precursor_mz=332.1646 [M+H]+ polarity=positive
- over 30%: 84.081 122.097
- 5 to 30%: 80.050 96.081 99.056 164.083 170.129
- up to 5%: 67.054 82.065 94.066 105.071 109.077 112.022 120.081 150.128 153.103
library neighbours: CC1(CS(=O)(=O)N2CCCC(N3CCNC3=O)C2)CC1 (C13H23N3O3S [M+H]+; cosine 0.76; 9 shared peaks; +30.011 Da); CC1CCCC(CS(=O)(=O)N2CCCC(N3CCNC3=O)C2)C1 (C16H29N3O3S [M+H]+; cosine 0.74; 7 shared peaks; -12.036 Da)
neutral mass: 331.1566
formula: C14H25N3O4S
precursor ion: C14H26N3O4S+
fragments: 170.129 C8H16N3O+, 122.097 C8H12N+, 99.056 C4H7N2O+, 96.081 C6H10N+, 84.081 C5H10N+
groups: methoxy; sulfonamide; urea; piperidine
smiles: COCC1(S(=O)(=O)N2CCCC(N3CCNC3=O)C2)CCC1
instrument: Bruker timsTOF Pro 2
collision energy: 60 eV
ccs: 168.6
